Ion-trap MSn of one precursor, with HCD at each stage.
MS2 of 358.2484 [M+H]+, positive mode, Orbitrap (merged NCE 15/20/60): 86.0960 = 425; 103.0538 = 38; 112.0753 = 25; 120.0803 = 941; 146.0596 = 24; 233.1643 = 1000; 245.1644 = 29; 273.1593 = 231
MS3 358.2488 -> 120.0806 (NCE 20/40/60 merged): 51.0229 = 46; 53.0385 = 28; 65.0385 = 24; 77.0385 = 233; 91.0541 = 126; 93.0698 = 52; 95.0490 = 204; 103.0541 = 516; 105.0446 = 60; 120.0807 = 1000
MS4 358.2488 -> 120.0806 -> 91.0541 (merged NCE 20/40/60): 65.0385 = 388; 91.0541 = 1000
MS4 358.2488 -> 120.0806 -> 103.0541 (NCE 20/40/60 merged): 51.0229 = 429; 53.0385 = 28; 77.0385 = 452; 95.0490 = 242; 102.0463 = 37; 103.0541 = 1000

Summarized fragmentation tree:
C21H32N3O2+ -(C13H22N2O2)-> C8H10N+ -(CH3N)-> C7H7+
C21H32N3O2+ -(C13H22N2O2)-> C8H10N+ -(H3N)-> C8H7+
{"formula": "C21H31N3O2", "smiles": "O=C(NC1CCCCC1)NC(Cc1ccccc1)C(=O)N1CCCCC1"}
